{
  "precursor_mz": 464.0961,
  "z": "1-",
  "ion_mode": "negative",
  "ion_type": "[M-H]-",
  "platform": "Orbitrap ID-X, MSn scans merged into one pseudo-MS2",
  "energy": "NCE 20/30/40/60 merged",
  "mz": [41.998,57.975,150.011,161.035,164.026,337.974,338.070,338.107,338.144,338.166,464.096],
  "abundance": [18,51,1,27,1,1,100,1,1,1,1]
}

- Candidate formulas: C20H27Cl2FNO4P (-1.1 ppm), C23H20ClN5O2S (+1.6 ppm), C21H25ClN3O3PS (-1.9 ppm), C22H22Cl2F5N (-3.4 ppm), C25H21Cl2N3O2 (+4.9 ppm); 170 CHNOPSFCl formulas within 5 ppm
- What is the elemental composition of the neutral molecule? C23H20ClN5O2S
- What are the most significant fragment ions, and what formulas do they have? 338.070 C18H13ClN3O2-; 161.035 C8H5N2O2-; 41.998 CNO-
- Candidate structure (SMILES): O=C(NCCc1c[nH]c2ccc(Cl)cc12)c1cccc(NC(=O)c2nnc(C3CC3)s2)c1
- Proper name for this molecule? N-(3-{[2-(5-CHLORO-1H-INDOL-3-YL)ETHYL]CARBAMOYL}PHENYL)-5-CYCLOPROPYL-1,3,4-THIADIAZOLE-2-CARBOXAMIDE
